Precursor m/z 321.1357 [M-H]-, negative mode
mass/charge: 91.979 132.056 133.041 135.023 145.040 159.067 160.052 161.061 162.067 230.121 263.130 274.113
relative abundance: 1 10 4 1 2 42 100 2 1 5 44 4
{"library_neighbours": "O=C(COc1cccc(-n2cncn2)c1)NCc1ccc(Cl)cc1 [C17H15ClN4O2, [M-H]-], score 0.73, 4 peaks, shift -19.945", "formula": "C18H18N4O2", "smiles": "Cc1ccccc1CNC(=O)COc1cccc(-n2cncn2)c1", "name": "N-[(2-methylphenyl)methyl]-2-[3-(1H-1,2,4-triazol-1-yl)phenoxy]acetamide", "instrument": "Bruker timsTOF Pro 2", "collision_energy": "20/40/60 eV combined", "ccs": "175.8"}
